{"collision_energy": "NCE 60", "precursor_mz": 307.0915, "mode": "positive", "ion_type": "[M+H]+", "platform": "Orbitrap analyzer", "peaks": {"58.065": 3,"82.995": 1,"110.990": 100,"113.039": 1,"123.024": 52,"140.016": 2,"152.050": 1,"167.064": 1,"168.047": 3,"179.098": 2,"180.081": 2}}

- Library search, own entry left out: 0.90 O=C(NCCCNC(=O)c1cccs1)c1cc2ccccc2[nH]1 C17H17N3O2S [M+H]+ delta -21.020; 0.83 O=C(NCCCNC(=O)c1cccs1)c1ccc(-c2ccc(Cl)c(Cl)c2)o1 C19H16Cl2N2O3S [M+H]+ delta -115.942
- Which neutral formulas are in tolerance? C15H12F6 (-0.3 ppm), C7H17ClF2N6OS (+0.4 ppm), C8H15FN8S2 (-0.9 ppm), C15H15FN2O2S (+1.3 ppm); 28 CHNOPSFCl formulas within 5 ppm
- Deduce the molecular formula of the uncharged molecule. C15H15FN2O2S
- Which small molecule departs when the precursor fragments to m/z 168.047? C7H6FNO
- Translate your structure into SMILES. O=C(NCCCNC(=O)c1ccccc1F)c1cccs1
